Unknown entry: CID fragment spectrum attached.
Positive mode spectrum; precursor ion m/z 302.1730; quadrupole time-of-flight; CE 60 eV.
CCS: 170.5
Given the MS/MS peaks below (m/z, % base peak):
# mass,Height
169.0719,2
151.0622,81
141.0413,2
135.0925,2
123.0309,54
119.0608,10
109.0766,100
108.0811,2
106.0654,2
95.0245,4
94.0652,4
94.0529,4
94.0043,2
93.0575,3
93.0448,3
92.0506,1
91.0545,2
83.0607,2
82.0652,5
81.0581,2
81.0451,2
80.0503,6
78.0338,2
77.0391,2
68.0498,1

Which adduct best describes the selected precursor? [M+H]+. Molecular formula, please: C14H19N7O. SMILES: Cn1ncc2c1CCCN(C(=O)c1nc3n(n1)CCCN3)C2. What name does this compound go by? 1-methyl-5-{4H,5H,6H,7H-[1,2,4]triazolo[1,5-a]pyrimidine-2-carbonyl}-1H,4H,5H,6H,7H,8H-pyrazolo[4,3-c]azepine.
